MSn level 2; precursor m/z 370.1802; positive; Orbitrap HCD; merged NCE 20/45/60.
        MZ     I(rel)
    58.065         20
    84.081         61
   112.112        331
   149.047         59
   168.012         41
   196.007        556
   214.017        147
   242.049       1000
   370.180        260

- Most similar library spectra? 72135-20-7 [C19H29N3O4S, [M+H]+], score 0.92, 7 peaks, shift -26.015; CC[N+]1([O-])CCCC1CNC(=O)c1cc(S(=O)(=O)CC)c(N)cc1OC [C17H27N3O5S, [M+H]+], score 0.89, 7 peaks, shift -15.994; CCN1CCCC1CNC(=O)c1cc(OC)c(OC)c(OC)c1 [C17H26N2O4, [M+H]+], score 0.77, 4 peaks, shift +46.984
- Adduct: [M+H]+
- Formula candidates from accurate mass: C17H27N3O4S (+1.9 ppm), C20H24ClN5 (+2.4 ppm), C15H29F2N3OS2 (+2.5 ppm); 34 CHNOPSFCl formulas within 5 ppm
- What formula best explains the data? C17H27N3O4S
- Neutral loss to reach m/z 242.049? C7H16N2
- Chemical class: Benzenoids > Benzene and substituted derivatives > Benzoic acids and derivatives
- SMILES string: c1(C(=O)NCC2CCCN2CC)cc(S(=O)(=O)CC)c(N)cc1OC
- Name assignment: amisulpride
